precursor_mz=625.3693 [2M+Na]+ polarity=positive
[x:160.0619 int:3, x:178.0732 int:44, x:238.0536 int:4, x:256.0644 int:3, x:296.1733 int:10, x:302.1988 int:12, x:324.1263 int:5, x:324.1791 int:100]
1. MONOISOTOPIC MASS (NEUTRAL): 301.1903
2. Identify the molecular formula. C16H23N5O
3. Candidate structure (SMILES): CN(C(=O)c1ccc2[nH]nnc2n1)C1CCCC1C(C)(C)C
4. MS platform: Bruker timsTOF Pro 2
5. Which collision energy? 40 eV
6. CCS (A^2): 254.4
